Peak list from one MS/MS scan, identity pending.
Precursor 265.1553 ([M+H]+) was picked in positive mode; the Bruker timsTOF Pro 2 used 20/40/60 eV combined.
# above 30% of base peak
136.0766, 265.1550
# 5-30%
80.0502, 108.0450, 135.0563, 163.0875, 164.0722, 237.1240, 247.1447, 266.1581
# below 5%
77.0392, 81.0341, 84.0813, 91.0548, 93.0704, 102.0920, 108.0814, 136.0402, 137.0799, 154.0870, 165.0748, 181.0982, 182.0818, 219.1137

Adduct [M+H]+ -> M = 265.1553 - 1.0073 = 264.1480 Da
Got 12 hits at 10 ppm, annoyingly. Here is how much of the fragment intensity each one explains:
C7H20N8OS -0.2 ppm, 32%
C14H20N2O3 +2.4 ppm, 81%
C9H21ClN6O +5.6 ppm, 26%
C8H21N6O2P +6.3 ppm, 48%
C7H17FN8O2 +8.2 ppm, 62%
Taking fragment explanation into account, C14H20N2O3 ranks highest (+2.4 ppm; RDBE 6).
Diagnostic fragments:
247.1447 C14H19N2O2+, loss of water (H2O)
164.0722 C9H10NO2+, loss of C5H11NO
163.0875 C9H11N2O+, loss of C5H10O2
136.0766 C8H10NO+, loss of C6H11NO2
135.0563 C7H7N2O+, loss of C7H14O2
108.0450 C6H6NO+, loss of C8H15NO2
80.0502 C5H6N+, loss of C9H15NO3
Assign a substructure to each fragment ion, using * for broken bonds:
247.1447 *CC1CC(NC(=O)Cc2cccc(OCC)n2)C1
164.0722 *C(=O)Cc1cccc(OCC)n1
136.0766 *Cc1cccc(OCC)n1
135.0563 *NC(=O)Cc1cccc(*)n1
Identity: 2-(6-ethoxypyridin-2-yl)-N-[(1s,3s)-3-(hydroxymethyl)cyclobutyl]acetamide, C14H20N2O3, structure CCOc1cccc(CC(=O)NC2CC(CO)C2)n1.
